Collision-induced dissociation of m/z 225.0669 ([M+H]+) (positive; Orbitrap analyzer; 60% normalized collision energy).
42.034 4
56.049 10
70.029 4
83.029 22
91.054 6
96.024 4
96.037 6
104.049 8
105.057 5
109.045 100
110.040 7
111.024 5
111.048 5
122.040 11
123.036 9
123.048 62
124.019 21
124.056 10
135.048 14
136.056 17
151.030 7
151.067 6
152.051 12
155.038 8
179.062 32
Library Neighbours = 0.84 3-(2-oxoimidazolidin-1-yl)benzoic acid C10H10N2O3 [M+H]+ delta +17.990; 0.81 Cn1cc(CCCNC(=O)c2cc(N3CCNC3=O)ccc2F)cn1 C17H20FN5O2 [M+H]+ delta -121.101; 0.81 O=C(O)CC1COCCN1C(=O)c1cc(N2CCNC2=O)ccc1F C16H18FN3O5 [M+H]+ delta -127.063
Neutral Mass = 224.0597
Formula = C10H9FN2O3
Smiles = O=C(O)c1cc(N2CCNC2=O)ccc1F
